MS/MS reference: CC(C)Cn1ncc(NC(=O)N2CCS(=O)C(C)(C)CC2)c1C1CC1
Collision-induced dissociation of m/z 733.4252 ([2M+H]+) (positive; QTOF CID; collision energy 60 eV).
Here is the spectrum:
| m/z | rel. int. |
|---|---|
| 122.0710 | 48 |
| 150.0712 | 56 |
| 162.0963 | 248 |
| 206.1291 | 999 |
